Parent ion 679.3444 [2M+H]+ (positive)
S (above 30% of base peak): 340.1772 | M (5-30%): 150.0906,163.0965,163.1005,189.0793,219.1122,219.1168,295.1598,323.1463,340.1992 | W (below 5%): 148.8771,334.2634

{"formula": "C18H21N5O2", "smiles": "COc1cccc(CC(N)C(=O)Nc2cnc3c(c2)c(C)nn3C)c1", "instrument": "Bruker timsTOF Pro 2", "collision_energy": "20/40/60 eV combined", "ccs": "252.6"}
